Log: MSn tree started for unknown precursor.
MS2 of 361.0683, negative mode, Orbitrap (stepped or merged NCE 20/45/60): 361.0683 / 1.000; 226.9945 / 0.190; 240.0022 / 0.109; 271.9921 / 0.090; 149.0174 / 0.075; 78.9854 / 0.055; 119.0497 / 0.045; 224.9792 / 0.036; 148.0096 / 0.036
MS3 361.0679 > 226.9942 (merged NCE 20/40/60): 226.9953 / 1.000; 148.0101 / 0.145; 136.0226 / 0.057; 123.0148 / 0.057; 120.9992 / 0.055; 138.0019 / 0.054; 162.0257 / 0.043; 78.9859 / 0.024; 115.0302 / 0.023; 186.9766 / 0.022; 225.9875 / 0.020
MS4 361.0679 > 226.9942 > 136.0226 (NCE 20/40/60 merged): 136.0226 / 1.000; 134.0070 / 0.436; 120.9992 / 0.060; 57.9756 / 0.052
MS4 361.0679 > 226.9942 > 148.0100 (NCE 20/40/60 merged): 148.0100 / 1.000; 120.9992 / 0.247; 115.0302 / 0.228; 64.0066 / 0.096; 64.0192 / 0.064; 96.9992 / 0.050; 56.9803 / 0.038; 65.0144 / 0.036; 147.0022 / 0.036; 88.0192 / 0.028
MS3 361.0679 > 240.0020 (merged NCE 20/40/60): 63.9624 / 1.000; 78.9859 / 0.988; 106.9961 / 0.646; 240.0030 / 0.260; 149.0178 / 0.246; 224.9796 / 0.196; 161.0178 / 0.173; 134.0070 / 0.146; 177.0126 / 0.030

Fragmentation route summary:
C17H17N2O3S2- -(C9H10O)-> C8H7N2O2S2- -(CHNO2S)-> C7H6NS-
C17H17N2O3S2- -(C9H10O)-> C8H7N2O2S2- -(CH3O2S)-> C7H4N2S-
C17H17N2O3S2- -(C8H9O)-> C9H8N2O2S2-
Question: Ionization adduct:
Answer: [M-H]-
Question: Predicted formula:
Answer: C17H18N2O3S2
Question: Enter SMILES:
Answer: C(Cc1ccc(OC)cc1)Nc1nc2c(S(C)(=O)=O)cccc2s1
Question: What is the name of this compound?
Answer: 4-methanesulfonyl-N-[2-(4-methoxyphenyl)ethyl]-1,3-benzothiazol-2-amine
